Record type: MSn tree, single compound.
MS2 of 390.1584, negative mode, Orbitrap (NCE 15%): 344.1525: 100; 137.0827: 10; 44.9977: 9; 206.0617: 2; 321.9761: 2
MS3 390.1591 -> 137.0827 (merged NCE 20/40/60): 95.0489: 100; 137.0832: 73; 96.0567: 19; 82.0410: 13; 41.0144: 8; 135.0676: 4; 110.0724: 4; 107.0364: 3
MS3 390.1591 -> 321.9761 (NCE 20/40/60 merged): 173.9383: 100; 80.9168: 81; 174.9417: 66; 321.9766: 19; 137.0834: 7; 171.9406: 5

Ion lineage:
C18H21FN5O4- -(C12H12FNO4)-> C6H9N4-
{"adduct": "[M+HCOO]-", "formula": "C17H20FN5O2", "smiles": "Cc1nc2n(n1)CCN(C(=O)NC1CCCOc3cc(F)ccc31)C2"}
